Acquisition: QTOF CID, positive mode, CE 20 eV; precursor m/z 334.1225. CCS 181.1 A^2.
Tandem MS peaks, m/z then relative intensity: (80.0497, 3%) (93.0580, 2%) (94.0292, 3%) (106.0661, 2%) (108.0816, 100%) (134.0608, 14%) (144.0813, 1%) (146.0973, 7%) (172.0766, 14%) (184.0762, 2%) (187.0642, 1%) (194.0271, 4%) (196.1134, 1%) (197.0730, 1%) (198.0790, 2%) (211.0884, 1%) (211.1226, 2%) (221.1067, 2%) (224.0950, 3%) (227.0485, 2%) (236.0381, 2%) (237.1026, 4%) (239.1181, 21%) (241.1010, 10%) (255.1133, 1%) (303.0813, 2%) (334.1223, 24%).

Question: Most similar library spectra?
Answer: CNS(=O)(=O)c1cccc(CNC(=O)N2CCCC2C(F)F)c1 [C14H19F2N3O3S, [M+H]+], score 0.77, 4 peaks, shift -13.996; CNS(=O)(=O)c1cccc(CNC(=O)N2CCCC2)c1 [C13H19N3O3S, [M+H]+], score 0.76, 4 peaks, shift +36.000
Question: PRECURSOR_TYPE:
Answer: [M+H]+
Question: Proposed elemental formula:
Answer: C16H19N3O3S
Question: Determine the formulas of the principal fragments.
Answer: 239.1181 C15H15N2O+, 237.1026 C15H13N2O+, 224.0950 C14H12N2O+, 134.0608 C8H8NO+, 108.0816 C7H10N+
Question: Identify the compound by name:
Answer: 1-cyclopropyl-N-[2-methyl-5-(methylsulfamoyl)phenyl]-1H-pyrrole-2-carboxamide
Question: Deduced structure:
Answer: CNS(=O)(=O)c1ccc(C)c(NC(=O)c2cccn2C2CC2)c1
